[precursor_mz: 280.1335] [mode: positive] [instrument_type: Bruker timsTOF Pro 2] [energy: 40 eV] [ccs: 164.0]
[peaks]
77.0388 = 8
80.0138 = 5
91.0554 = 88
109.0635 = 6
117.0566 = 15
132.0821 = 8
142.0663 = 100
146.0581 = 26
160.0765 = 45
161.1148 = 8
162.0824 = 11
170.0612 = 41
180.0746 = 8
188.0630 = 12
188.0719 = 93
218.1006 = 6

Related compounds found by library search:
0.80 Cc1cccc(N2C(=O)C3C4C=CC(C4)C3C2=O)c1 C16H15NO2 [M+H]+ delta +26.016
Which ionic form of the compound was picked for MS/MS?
[M+H]+
Neutral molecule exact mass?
279.1259
From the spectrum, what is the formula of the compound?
C18H17NO2
SMILES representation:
Cc1cccc(N2C(=O)C3C(C2=O)C2C=CC3C23CC3)c1
Give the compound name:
4'-(3-methylphenyl)-4'-azaspiro[cyclopropane-1,10'-tricyclo[5.2.1.0,2,6]decan]-8'-ene-3',5'-dione
